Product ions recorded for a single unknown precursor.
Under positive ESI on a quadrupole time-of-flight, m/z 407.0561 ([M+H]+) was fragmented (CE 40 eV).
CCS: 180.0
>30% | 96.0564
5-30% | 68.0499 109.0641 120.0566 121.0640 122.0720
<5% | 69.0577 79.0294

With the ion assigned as [M+H]+, the free molecule has mass 407.0561 - 1.0073 = 406.0488.
Elemental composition C15H14ClF3N4O2S (+2.5 ppm, RDBE 9), picked from 271 formulas within 10 ppm.
How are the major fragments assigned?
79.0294 C4H3N2+, loss of C11H12ClF3N2O2S
69.0577 C4H7N+, loss of C11H8ClF3N3O2S
68.0499 C4H6N+, loss of C11H9ClF3N3O2S
Substructure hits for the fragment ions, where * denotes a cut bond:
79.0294 *c1ncccn1
We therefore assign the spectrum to O=S(=O)(c1ccc(Cl)cc1C(F)(F)F)N1CCN(c2ncccn2)CC1, a compound of formula C15H14ClF3N4O2S.
